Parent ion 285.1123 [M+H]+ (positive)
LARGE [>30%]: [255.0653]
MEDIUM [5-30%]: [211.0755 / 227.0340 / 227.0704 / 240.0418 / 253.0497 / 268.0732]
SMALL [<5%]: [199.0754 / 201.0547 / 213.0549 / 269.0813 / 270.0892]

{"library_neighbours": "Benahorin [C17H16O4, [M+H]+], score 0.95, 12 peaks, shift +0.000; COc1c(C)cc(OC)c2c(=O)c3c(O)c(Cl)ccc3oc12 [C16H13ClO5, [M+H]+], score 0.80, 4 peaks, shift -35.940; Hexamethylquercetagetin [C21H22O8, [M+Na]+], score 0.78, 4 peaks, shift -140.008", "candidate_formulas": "C17H16O4 (+0.6 ppm), C8H10F2N10 (-2.7 ppm), C11H22Cl2N2O2 (-2.9 ppm), C9H20N2O6S (+2.9 ppm), C18H12N4 (-4.1 ppm); 16 CHNOPSFCl formulas within 5 ppm", "formula": "C17H16O4", "fragments": "269.0813 C16H13O4+; 268.0732 C16H12O4+; 255.0653 C15H11O4+; 240.0418 C14H8O4+; 227.0704 C14H11O3+; 213.0549 C13H9O3+; 211.0755 C14H11O2+; 199.0754 C13H11O2+", "groups": "methoxy, benzene ring, furan", "smiles": "C=CC(C)(C)c1c2occc2c(OC)c2ccc(=O)oc12", "name": "Furopinnarin", "reported_from": "Ruta pinnata", "instrument": "Orbitrap ID-X", "collision_energy": "NCE 45"}
